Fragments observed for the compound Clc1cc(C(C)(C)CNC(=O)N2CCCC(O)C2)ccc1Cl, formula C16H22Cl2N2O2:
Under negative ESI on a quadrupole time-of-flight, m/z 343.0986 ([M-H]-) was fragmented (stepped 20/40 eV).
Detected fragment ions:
peakList <- data.frame(mz = c(155.082, 187.008, 188.016, 194.088, 343.094),
  y = c(23, 100, 25, 2, 34))
Collision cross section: 181.4
